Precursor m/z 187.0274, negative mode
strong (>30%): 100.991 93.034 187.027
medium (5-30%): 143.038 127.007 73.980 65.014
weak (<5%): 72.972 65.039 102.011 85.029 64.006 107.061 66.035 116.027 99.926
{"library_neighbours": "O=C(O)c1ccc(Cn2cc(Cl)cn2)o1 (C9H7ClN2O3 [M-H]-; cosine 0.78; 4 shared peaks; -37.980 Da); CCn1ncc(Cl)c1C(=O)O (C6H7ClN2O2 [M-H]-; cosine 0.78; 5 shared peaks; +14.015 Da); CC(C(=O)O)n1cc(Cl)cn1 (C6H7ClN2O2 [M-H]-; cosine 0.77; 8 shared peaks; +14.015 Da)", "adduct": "[M-H]-", "neutral_mass": "188.0353", "formula": "C7H9ClN2O2", "precursor_ion": "C7H8ClN2O2-", "fragments": "143.038 C6H8ClN2-; 127.007 C5H4ClN2-; 100.991 C3H2ClN2-", "neutral_losses": "CO2 (carbon dioxide) to 143.038", "groups": "carboxylic acid; pyrazole; aryl chloride", "smiles": "CC(C)(C(=O)O)n1cc(Cl)cn1", "instrument": "Orbitrap ID-X, MSn scans merged into one pseudo-MS2", "collision_energy": "stepped or merged NCE 20/30/40/60"}
